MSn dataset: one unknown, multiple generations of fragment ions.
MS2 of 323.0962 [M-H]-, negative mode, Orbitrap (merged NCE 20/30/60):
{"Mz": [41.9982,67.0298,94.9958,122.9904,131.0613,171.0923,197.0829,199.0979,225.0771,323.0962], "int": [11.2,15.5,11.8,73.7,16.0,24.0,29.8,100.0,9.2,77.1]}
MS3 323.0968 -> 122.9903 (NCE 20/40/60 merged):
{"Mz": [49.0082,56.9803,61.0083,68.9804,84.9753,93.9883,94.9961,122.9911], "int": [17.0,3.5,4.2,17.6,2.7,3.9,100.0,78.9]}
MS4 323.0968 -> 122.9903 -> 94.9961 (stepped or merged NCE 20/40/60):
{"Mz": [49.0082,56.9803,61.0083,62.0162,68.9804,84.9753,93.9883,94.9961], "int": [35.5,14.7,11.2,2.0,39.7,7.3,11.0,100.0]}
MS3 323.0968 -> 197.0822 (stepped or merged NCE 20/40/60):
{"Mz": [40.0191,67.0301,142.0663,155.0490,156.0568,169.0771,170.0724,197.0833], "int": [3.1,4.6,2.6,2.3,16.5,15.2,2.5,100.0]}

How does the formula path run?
C17H15N4OS- -(C11H12N4)-> C6H3OS- -(CO)-> C5H3S-
C17H15N4OS- -(C6H6OS)-> C11H9N4-
{"formula": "C17H16N4OS", "smiles": "CC(=NNC(=O)Cc1cccs1)c1ccc(-n2ccnc2)cc1"}
